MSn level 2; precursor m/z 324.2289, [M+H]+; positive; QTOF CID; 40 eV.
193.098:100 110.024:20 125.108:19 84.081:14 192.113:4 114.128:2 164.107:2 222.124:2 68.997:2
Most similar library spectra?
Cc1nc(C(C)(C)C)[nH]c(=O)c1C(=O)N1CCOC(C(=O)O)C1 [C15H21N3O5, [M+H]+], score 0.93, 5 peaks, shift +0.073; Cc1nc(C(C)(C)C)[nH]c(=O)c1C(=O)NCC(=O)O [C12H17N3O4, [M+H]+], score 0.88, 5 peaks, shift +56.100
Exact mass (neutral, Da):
323.2209
Elemental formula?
C17H29N3O3
Unsaturation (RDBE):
5
Please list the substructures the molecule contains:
amide, alcohol, pyrimidine
Canonical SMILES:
[nH]1c(C(C)(C)C)nc(C)c(C(=O)NCC(O)C(CC)CC)c1=O
